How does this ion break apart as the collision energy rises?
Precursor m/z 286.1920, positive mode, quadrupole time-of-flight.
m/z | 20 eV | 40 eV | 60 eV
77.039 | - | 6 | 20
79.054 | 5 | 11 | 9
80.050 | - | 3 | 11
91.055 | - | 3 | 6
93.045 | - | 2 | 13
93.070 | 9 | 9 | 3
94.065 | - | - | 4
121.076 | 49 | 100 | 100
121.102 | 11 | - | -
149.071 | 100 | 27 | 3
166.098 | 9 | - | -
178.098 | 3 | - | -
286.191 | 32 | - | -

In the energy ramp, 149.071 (C8H9N2O+) starts as the base peak and 121.076 (C7H9N2+) ends as it.
1. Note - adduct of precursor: [M+H]+
2. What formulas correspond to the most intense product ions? 149.071 C8H9N2O+, 121.102 C9H13+, 121.076 C7H9N2+, 93.045 C5H5N2+, 80.050 C5H6N+, 79.054 C6H7+, 77.039 C6H5+
3. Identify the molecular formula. C17H23N3O
4. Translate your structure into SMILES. Cc1nccc(CCC(=O)N2CC3(CCC3)C2C2CC2)n1
5. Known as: 1-{1-cyclopropyl-2-azaspiro[3.3]heptan-2-yl}-3-(2-methylpyrimidin-4-yl)propan-1-one
